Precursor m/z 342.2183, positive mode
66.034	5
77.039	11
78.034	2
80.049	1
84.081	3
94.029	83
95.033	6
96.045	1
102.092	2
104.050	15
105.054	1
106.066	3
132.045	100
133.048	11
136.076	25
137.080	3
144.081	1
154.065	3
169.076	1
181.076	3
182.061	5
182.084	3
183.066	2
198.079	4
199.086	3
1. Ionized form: [M+H]+
2. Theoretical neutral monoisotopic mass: 341.2103
3. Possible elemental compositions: C14H33Cl2N5 (-0.8 ppm), C20H27N3O2 (+2.0 ppm), C15H27F4N3O (+5.9 ppm), C25H27N (-9.7 ppm); 30 CHNOPSFCl formulas within 10 ppm
4. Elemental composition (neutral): C20H27N3O2
5. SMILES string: CC(C)n1cccc1C(=O)Nc1ccccc1CN1CCC(O)CC1
6. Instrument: Bruker timsTOF Pro 2
7. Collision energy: 60 eV
8. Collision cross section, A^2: 183.0
